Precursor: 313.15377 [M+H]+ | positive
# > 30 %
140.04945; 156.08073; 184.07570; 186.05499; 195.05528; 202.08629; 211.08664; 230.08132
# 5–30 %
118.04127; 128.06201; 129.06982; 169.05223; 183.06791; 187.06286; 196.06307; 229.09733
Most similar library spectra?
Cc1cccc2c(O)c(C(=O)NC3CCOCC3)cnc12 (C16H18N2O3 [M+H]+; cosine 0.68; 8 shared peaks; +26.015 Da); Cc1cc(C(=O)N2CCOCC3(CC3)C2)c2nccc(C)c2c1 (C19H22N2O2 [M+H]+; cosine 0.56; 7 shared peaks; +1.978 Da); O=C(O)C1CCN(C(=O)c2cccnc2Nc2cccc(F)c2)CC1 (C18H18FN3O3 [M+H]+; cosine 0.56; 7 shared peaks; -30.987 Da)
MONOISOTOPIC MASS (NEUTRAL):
312.1474
Which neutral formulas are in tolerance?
C13H21ClN6O (-0.1 ppm), C14H24F3O2P (-0.3 ppm), C18H20N2O3 (-2.9 ppm); 18 CHNOPSFCl formulas within 5 ppm
Formula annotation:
C18H20N2O3
Assign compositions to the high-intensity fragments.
195.05528 C12H7N2O+; 186.05499 C11H8NO2+; 184.07570 C12H10NO+
Calculate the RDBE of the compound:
10
Q: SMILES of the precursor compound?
COc1ccccc1-c1ccc(C(=O)NC2CCOCC2)nc1
Instrument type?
Orbitrap ID-X, MSn scans merged into one pseudo-MS2
Which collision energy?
stepped or merged NCE 20/30/40/60
